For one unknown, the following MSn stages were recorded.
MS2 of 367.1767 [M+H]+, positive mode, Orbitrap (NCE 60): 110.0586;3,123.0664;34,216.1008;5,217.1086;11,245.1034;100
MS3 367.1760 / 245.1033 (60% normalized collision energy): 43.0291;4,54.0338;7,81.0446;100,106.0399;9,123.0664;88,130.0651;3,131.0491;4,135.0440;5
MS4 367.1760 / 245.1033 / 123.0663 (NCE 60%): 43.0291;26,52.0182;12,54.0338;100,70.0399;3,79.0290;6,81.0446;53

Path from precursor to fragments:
C20H23N4O3+, minus C8H10O gives C12H13N4O2+, minus C7H6O2 gives C5H7N4+
Formula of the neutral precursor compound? C20H22N4O3
Which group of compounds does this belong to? Anisoles
Canonical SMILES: COc1ccc(COc2ccc(Cc3cnc(N)nc3N)cc2OC)cc1
